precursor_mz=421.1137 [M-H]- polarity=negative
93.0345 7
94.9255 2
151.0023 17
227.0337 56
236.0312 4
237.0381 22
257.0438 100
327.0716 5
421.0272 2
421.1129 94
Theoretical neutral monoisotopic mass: 422.1213
Based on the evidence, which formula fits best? C22H19FN4O2S
PRECURSOR_FORMULA: C22H18FN4O2S-
Which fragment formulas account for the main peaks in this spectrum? 327.0716 C16H12FN4OS-; 257.0438 C15H10FOS-; 237.0381 C15H9OS-; 227.0337 C14H8FS-; 151.0023 C8H4FS-; 93.0345 C6H5O-
Which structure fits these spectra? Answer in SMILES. C(=O)(NCc1nnc2n1CCC2)c1sc2cccc(F)c2c1COc1ccccc1
Which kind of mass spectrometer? Bruker timsTOF Pro 2
Which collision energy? 20 eV
Collision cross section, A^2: 198.7
